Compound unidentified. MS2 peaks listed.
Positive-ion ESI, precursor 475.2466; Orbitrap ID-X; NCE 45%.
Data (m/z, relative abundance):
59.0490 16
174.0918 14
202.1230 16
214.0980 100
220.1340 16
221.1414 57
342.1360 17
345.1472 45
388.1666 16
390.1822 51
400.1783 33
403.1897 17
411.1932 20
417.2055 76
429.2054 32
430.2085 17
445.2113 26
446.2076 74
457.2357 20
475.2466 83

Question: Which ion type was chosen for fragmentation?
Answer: [M+H]+
Question: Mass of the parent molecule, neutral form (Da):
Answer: 474.2379
Question: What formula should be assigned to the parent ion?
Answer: C26H31N6O3+
Question: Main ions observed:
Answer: 446.2076 C24H26N6O3+, 417.2055 C23H25N6O2+, 214.0980 C12H12N3O+
Question: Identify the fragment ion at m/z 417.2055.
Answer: C23H25N6O2+
Question: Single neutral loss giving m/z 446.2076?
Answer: C2H5
Question: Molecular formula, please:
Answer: C26H30N6O3
Question: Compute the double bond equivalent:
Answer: 15
Question: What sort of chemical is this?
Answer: Organoheterocyclic compounds > Piperidines > Phenylpiperidines
Question: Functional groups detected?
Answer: lactam, alcohol, aniline nitrogen, benzene ring, piperidine, pyrimidine
Question: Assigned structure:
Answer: CN1C(=O)c2ccccc2N(C)c2nc(Nc3ccc(N4CCC(O)CC4)cc3OCC)ncc21
Question: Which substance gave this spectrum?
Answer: XMD8-92
